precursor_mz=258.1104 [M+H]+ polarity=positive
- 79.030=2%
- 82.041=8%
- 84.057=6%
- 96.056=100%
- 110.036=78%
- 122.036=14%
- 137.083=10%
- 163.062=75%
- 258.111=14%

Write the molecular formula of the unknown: C11H11N7O. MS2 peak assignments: 163.062 C7H7N4O+; 110.036 C4H4N3O+; 96.056 C4H6N3+. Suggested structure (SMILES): c1(NC(=O)Nc2ccn(CCC#N)n2)cccnn1. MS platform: Bruker timsTOF Pro 2. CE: 20/40/60 eV combined. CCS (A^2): 150.6.
